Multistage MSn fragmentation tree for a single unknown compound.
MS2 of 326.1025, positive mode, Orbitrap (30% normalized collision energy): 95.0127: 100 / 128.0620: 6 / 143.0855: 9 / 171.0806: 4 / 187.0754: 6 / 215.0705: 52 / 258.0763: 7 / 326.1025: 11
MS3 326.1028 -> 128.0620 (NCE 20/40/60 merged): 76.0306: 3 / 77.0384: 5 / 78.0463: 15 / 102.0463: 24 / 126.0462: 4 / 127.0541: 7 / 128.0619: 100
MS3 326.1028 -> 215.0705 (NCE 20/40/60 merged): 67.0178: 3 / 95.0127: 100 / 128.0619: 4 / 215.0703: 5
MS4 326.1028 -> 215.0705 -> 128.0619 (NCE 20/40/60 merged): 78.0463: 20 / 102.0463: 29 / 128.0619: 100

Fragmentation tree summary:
C18H16NO5+ -(C5H5NO2)-> C13H11O3+
1. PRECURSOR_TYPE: [M+H]+
2. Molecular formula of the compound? C18H15NO5
3. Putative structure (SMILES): O=C(NCCc1ccc(OC(=O)c2ccco2)cc1)c1ccco1
